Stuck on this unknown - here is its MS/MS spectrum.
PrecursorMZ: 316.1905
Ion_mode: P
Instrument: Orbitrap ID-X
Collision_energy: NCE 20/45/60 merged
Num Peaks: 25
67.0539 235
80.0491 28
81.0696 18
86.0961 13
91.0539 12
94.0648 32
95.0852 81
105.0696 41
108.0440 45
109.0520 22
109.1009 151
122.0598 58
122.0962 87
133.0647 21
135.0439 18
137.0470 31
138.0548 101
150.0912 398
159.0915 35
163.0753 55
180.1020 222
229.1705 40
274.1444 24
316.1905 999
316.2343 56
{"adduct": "[M+H]+", "fragments": "180.1020 C10H14NO2+; 150.0912 C9H12NO+; 138.0548 C7H8NO2+; 122.0962 C8H12N+; 122.0598 C7H8NO+; 109.1009 C8H13+; 95.0852 C7H11+; 67.0539 C5H7+", "formula": "C19H25NO3", "rdbe": "8", "smiles": "CCCc1cc2c(cc1NC(=O)CC1CC3CCC1C3)OCO2"}
